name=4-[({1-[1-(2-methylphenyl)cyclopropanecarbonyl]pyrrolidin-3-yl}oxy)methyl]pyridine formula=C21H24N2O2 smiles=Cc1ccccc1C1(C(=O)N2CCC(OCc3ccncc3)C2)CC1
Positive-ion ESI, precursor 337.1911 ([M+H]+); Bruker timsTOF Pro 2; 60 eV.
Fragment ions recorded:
91.0544,1.00[C7H7+] 131.0861,0.50[C10H11+] 116.0623,0.33[C9H8+] 129.0702,0.21[C10H9+] 115.0546,0.18[C9H7+] 92.0517,0.15 128.0626,0.08[C10H8+] 108.0448,0.07[C6H6NO+] 144.0810,0.05[C10H10N+] 105.0698,0.05[C8H9+] 109.0527,0.04[C6H7NO+] 80.0495,0.04[C5H6N+] 103.0541,0.04[C8H7+]
